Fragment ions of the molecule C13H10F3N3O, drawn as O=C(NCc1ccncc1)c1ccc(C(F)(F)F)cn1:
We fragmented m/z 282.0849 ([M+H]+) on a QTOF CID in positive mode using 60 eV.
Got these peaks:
79.042;350(C5H5N+)  80.050;449(C5H6N+)  92.050;143(C6H6N+)  93.058;926(C6H7N+)  107.061;1000(C6H7N2+)  108.068;543(C6H8N2+)  118.053;143(C7H6N2+)  126.016;65
135.056;413(C7H7N2O+)  141.058;107  146.022;126(C6H3F3N+)  148.037;175(C6H5F3N+)  168.068;141  194.072;57(C12H8N3+)  197.050;71  217.057;80
224.057;54  236.056;93  237.064;79  264.075;59(C13H9F3N3+)
Ion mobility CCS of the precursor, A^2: 166.1
